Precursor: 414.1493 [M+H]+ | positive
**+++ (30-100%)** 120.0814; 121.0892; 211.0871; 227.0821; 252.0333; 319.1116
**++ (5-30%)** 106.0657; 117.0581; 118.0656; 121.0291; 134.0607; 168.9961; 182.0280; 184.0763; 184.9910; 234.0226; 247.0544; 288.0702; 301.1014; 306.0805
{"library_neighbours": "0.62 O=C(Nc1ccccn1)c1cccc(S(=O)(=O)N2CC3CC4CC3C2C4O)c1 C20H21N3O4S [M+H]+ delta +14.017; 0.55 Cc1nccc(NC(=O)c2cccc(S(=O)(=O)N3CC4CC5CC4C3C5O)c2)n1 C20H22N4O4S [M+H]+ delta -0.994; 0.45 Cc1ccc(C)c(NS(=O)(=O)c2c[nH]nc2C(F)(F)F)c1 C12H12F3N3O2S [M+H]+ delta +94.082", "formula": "C21H23N3O4S", "fragments": "319.1116 C16H19N2O3S+, 211.0871 C13H11N2O+, 121.0892 C8H11N+", "groups": "amide; alcohol; sulfonamide; benzene ring; pyridine; pyrrolidine", "smiles": "CN(C(=O)c1cccc(S(=O)(=O)N2CC3CC4CC3C2C4O)c1)c1ccccn1", "instrument": "Bruker timsTOF Pro 2", "collision_energy": "40 eV", "ccs": "200.2"}
